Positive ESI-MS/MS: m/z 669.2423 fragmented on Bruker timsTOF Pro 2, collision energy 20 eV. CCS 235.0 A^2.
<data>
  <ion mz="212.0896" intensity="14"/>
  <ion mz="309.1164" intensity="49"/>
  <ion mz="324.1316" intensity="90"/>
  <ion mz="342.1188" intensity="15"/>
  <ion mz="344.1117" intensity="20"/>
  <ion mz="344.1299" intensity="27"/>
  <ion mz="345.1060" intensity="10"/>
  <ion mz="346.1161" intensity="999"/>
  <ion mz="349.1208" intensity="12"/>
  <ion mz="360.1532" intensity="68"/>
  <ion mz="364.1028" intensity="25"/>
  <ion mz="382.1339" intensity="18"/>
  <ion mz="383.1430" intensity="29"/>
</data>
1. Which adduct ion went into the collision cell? [2M+Na]+
2. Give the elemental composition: C18H17N3O3
3. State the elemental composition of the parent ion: C36H34N6NaO6+
